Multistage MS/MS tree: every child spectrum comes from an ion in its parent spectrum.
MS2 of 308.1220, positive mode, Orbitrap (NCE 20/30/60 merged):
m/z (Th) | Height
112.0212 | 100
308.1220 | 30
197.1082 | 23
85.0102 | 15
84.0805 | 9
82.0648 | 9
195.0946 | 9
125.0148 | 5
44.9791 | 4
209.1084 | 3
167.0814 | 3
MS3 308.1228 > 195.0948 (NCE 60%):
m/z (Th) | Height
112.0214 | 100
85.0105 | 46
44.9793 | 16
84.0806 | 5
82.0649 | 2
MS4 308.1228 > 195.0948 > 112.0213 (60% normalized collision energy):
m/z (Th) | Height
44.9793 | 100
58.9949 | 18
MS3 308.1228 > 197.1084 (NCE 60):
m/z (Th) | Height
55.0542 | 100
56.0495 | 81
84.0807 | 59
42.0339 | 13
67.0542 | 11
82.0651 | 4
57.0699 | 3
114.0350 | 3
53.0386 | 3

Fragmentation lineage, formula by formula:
C15H19FN3OS+ -(C5H4FNO)-> C10H15N2S+ -(C5H9N)-> C5H6NS+
C15H19FN3OS+ -(C5H5NS)-> C10H14FN2O+
Identify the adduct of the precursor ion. [M+H]+. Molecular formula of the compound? C15H18FN3OS. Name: 5-fluoro-2-({1-[(4-methyl-1,3-thiazol-5-yl)methyl]pyrrolidin-3-yl}methoxy)pyridine. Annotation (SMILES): Cc1ncsc1CN1CCC(COc2ccc(F)cn2)C1.
